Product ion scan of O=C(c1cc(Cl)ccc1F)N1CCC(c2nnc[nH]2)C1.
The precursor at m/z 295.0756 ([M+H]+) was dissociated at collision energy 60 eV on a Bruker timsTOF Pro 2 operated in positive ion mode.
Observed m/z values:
# 30-100%
108.984 128.991 156.989
# 0-5%
74.016 93.014 94.021
CCS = 164.7
